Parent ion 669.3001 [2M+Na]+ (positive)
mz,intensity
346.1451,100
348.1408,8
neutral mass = 323.1555
formula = C17H25NO3S
fragments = 346.1451 C17H25NNaO3S+
instrument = Bruker timsTOF Pro 2
collision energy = 20 eV
ccs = 255.8
